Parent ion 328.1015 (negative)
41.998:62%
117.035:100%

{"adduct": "[M-H]-", "neutral_mass": "329.1086", "formula": "C18H19NO3S", "fragments": "117.035 C8H5O-; 41.998 CNO-", "smiles": "c1(C(CCO)CCNC(=O)c2cc3ccccc3o2)cccs1", "instrument": "Orbitrap ID-X", "collision_energy": "NCE 60"}
